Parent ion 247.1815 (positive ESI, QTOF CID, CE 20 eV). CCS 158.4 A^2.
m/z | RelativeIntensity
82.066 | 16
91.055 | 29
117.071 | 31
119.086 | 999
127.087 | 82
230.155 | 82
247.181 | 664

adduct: [M+H]+
neutral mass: 246.1732
candidate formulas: C12H23FN2O2 (-0.5 ppm), C14H27ClO (-3.3 ppm), C15H22N2O (+4.1 ppm), C12H26N2OS (-9.6 ppm); 5 CHNOPSFCl formulas within 10 ppm
formula: C15H22N2O
precursor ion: C15H23N2O+
fragments: 230.155 C15H20NO+, 127.087 C6H11N2O+, 119.086 C9H11+, 117.071 C9H9+
diagnostic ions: 91.055 = benzyl/tropylium
smiles: NC(=O)C1CN(Cc2ccccc2CC)CC1C
